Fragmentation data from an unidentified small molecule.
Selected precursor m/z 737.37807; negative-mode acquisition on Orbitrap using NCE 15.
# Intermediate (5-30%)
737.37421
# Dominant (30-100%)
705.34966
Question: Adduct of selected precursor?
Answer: [M-H]-
Question: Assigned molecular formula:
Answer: C40H50N8O6
Question: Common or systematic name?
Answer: Daclatasvir
Question: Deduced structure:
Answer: COC(=O)NC(C(=O)N1CCCC1c1ncc(-c2ccc(-c3ccc(-c4cnc(C5CCCN5C(=O)C(NC(=O)OC)C(C)C)[nH]4)cc3)cc2)[nH]1)C(C)C
